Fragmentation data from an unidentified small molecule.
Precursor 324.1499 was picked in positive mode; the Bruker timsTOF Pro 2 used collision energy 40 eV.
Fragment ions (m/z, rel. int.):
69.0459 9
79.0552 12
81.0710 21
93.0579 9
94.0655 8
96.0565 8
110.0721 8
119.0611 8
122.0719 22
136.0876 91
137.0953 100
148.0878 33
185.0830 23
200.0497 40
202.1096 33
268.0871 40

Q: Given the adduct [M+H]+, what is the neutral mass? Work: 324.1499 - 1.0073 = 323.1426 Da.
Mass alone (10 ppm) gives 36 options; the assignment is C14H21N5O2S, error +3.2 ppm, RDBE 7.
Annotated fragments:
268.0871 C10H14N5O2S+, loss of butene (C4H8)
200.0497 C7H10N3O2S+, loss of C7H12N2
136.0876 C7H10N3+, loss of C7H12N2O2S
122.0719 C6H8N3+, loss of C8H14N2O2S
96.0565 C4H6N3+, loss of C10H16N2O2S
93.0579 C6H7N+, loss of C8H15N4O2S
69.0459 C3H5N2+, loss of C11H17N3O2S
Rough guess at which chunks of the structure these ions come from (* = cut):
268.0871 *n1cc(S(=O)(=O)Nc2[nH]nc(C3CC3)c2C)cn1
200.0497 *S(=O)(=O)Nc1[nH]nc(C2CC2)c1C
136.0876 *Nc1[nH]nc(C2CC2)c1C
122.0719 *Nc1[nH]nc(C2CC2)c1*
On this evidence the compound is 1-tert-butyl-N-(3-cyclopropyl-4-methyl-1H-pyrazol-5-yl)-1H-pyrazole-4-sulfonamide (C14H21N5O2S), SMILES Cc1c(C2CC2)n[nH]c1NS(=O)(=O)c1cnn(C(C)(C)C)c1.
